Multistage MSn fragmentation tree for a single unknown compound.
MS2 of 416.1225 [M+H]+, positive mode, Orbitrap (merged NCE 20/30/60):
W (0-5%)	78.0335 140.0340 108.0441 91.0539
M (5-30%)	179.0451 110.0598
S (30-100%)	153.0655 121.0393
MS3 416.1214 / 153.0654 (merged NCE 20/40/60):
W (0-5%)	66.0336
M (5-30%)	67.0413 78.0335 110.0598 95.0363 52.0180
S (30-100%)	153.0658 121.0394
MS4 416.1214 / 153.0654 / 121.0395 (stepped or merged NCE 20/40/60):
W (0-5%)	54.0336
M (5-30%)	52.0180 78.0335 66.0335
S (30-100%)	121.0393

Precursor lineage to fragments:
C21H17F3N3O3+, minus C14H8F3NO gives C7H9N2O2+, minus CH4O gives C6H5N2O+
1. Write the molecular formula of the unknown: C21H16F3N3O3
2. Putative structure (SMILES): COc1ccncc1C(=O)NC(=O)Nc1ccc(-c2ccccc2)c(C(F)(F)F)c1
3. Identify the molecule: S1P1 Agonist III
